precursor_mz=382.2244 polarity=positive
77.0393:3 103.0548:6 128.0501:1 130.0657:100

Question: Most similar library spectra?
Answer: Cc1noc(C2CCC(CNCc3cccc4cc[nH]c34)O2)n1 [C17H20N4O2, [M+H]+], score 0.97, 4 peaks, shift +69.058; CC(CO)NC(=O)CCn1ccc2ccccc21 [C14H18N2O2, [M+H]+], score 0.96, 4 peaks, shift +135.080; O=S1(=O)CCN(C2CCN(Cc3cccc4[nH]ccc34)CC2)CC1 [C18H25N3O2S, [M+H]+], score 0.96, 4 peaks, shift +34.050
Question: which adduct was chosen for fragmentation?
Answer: [M+H]+
Question: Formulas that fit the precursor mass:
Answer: C18H28FN5O3 (-1.3 ppm), C21H27N5O2 (+1.7 ppm), C16H28ClN9 (+3.9 ppm), C16H33FN3O4P (-5.6 ppm), C18H28F5N3 (-8.4 ppm); 35 CHNOPSFCl formulas within 10 ppm
Question: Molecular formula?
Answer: C21H27N5O2
Question: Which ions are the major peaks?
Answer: 130.0657 C9H8N+, 77.0393 C6H5+
Question: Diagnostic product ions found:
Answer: 77.0393 = phenyl
Question: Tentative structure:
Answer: COCCN1C(=O)CC(CNCc2cccc3[nH]ccc23)C1c1cnn(C)c1
Question: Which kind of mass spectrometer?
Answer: Bruker timsTOF Pro 2
Question: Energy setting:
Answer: 60 eV
Question: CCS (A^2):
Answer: 192.1
